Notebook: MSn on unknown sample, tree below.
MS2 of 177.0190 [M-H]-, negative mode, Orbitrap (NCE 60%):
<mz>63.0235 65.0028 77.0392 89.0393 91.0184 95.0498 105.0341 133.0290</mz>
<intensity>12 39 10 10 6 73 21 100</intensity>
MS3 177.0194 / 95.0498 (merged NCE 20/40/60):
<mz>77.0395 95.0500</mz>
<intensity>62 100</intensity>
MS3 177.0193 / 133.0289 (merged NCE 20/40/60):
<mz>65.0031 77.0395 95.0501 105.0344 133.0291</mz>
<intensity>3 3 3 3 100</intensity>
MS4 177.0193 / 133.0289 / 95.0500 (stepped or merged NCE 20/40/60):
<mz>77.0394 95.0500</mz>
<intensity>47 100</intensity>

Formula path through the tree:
C9H5O4-, minus CO2 gives C8H5O2-
Top-ranked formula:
C9H6O4
Deduced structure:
c1oc2cccc(O)c2c1C(=O)O
